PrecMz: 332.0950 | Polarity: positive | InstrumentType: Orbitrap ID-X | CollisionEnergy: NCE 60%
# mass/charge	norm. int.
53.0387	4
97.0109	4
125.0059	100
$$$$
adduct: [M+H]+
neutral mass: 331.0878
precursor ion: C17H18NO4S+
fragments: 125.0059 C6H5OS+, 97.0109 C5H5S+
formula: C17H17NO4S
rdbe: 10
groups: ester; amide; benzene ring; thiophene
smiles: Cc1ccc2c(c1)N(C(=O)COC(=O)c1ccc(C)s1)CCO2
